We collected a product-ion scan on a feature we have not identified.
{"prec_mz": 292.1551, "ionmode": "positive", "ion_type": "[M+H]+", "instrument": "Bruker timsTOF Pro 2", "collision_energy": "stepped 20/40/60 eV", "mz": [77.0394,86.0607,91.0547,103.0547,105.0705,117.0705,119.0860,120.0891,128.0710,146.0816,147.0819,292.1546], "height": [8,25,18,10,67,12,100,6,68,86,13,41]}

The [M+H]+ assignment implies a neutral mass of 292.1551 - 1.0073 = 291.1478 Da.
Tolerance 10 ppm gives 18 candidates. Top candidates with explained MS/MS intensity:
C9H21N7O2S +0.3 ppm, 67%
C16H21NO4 +2.6 ppm, 93%
C10H22N5O3P +6.2 ppm, 93%
C9H18FN7O3 +7.9 ppm, 91%
C11H19F2N5O2 -9.8 ppm, 70%
Coverage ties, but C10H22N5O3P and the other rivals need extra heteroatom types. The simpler C16H21NO4 is right (+2.6 ppm; RDBE 7).
So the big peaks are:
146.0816 C6H12NO3+, loss of C10H10O
128.0710 C6H10NO2+, loss of C10H12O2
119.0860 C9H11+, loss of C7H11NO4
105.0705 C8H9+, loss of C8H13NO4
86.0607 C4H8NO+, loss of C12H14O3
Substructures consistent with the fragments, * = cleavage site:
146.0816 *N1CCOC(CC(=O)O)C1
119.0860 *CCc1cccc(C)c1
105.0705 *Cc1cccc(C)c1
86.0607 *C1CN(*)CCO1
Taken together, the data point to Cc1cccc(CCC(=O)N2CCOC(CC(=O)O)C2)c1 (C16H21NO4).
